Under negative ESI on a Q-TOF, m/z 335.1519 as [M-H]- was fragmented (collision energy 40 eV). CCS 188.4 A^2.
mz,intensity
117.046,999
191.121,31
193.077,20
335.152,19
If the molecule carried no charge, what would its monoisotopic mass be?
336.1586
Which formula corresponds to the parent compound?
C19H20N4O2
Deduce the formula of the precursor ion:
C19H19N4O2-
Which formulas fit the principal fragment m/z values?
117.046 C7H5N2-
RDBE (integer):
12
Putative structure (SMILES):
CCN(CC)C(=O)c1cccc(NC(=O)c2n[nH]c3ccccc23)c1
Assigned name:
N-[3-(diethylcarbamoyl)phenyl]-1H-indazole-3-carboxamide
